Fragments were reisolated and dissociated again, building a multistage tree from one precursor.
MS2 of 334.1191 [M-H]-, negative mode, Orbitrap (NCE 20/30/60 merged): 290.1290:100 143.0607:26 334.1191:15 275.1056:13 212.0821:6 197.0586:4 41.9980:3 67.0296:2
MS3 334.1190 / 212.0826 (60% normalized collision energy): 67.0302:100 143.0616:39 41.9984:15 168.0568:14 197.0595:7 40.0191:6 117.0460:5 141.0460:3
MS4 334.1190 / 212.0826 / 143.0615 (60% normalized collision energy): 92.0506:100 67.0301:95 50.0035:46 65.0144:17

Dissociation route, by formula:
C19H16N3O3-, minus C7H6O2 gives C12H10N3O-, minus C3H3NO gives C9H7N2-
1. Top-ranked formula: C19H17N3O3
2. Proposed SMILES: CC(NC(=O)c1ccccc1C(=O)O)c1ccc(-n2ccnc2)cc1
